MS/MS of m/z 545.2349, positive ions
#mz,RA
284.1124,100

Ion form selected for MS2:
[2M+Na]+
Proposed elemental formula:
C12H15N5O2
Fragmentation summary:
284.1124 C12H15N5NaO2+
Instrument:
Bruker timsTOF Pro 2
Energy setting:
20 eV
Collision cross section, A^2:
231.0
